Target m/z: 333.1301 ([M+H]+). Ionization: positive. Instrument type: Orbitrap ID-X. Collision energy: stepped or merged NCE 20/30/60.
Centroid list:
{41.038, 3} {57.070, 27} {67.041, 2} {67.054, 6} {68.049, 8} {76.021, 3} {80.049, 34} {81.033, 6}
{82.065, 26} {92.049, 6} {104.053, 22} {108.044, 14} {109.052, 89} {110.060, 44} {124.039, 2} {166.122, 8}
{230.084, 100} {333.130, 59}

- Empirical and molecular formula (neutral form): C14H24N2O3S2
- Canonical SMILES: CC(C)CS(=O)(=O)NCC(c1ccoc1)N1CCSCC1
